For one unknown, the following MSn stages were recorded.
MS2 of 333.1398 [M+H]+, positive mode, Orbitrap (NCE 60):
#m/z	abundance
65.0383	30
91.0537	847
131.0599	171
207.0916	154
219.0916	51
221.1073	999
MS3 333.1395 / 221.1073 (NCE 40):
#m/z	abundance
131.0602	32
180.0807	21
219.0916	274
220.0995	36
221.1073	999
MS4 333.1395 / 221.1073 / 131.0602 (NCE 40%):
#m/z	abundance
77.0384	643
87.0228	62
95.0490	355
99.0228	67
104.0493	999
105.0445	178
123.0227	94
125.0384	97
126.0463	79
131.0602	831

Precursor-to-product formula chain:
C21H18FN2O+, minus C6H5FO gives C15H13N2+, minus C7H6 gives C8H7N2+
Chemical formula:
C21H17FN2O
Output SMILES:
Fc1ccc(OCc2nc3ccccc3n2Cc2ccccc2)cc1
So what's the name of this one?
1-benzyl-2-[(4-fluorophenoxy)methyl]-1H-benzimidazole
